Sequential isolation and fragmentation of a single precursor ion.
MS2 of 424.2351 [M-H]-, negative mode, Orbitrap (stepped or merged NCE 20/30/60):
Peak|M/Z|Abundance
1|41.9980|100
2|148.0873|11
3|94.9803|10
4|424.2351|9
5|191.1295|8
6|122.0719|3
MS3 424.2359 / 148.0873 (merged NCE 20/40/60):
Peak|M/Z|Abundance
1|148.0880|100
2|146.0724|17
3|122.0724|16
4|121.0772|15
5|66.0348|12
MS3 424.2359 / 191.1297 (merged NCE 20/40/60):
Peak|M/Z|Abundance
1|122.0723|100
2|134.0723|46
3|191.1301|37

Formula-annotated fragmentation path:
C23H30N5O3-, minus C15H20N2O3 gives C8H10N3-
C23H30N5O3-, minus C13H15NO3 gives C10H15N4-
formula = C23H31N5O3
smiles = COc1ccccc1CC(C)CC(=O)N1CCN(c2nnc(C)c(C)c2C(N)=O)CC1
